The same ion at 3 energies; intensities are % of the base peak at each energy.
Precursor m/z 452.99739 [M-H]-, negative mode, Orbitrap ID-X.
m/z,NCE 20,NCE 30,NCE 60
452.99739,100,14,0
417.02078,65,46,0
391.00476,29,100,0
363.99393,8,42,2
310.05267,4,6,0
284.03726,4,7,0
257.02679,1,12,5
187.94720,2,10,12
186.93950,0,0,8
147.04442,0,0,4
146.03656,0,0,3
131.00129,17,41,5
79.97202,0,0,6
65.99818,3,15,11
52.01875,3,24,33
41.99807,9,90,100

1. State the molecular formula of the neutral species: C18H15ClN2O6S2
2. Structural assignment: Cc1cc2c(cc1CC(=O)c1sccc1S(=O)(=O)Nc1onc(C)c1Cl)OCO2
3. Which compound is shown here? Sitaxsentan
